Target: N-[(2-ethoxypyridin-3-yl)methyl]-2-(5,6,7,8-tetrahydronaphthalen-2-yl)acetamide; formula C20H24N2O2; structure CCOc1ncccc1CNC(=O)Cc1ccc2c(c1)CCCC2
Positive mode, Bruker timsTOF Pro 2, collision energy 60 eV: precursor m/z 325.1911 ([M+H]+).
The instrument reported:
78.034 13
80.049 72
91.054 9
105.070 11
108.044 100
115.054 7
117.070 20
129.070 6
130.078 13
145.102 34
